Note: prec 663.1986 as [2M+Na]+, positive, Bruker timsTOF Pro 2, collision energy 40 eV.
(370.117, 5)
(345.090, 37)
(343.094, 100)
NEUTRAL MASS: 320.1040
FORMULA: C15H17ClN4O2
